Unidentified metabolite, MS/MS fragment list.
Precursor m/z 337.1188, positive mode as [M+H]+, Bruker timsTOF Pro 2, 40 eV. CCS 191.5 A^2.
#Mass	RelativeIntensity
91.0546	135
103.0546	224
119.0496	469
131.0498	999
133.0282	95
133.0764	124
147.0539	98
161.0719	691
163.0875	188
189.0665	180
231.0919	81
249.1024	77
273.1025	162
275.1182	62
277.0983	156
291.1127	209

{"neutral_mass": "336.1110", "formula": "C19H16N2O4", "smiles": "O=C1CCc2cc(NC(=O)C3Cc4ccccc4C(=O)O3)ccc2N1", "name": "1-oxo-N-(2-oxo-1,2,3,4-tetrahydroquinolin-6-yl)-3,4-dihydro-1H-2-benzopyran-3-carboxamide"}
